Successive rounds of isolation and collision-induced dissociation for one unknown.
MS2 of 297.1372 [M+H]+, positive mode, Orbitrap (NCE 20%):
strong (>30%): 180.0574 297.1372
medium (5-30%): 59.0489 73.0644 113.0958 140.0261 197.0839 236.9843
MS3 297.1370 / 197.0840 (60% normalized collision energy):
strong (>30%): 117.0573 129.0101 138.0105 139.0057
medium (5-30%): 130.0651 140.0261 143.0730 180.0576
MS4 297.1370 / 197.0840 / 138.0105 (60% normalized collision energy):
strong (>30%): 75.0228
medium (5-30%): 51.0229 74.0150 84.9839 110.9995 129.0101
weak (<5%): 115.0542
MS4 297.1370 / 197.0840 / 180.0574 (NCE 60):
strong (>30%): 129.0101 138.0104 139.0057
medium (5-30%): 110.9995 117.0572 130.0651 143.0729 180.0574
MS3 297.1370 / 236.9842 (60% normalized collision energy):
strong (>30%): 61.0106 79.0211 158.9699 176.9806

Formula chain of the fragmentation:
C15H22ClN2O2+, minus C5H8O2 gives C10H14ClN2+, minus C3H9N gives C7H5ClN+
C15H22ClN2O2+, minus C5H8O2 gives C10H14ClN2+, minus H3N gives C10H11ClN+
C15H22ClN2O2+, minus C2H20O gives C13H2ClN2O+
Give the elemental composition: C15H21ClN2O2
Predicted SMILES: COCC(C)C(=O)NC1CCN(c2ccc(Cl)cc2)C1
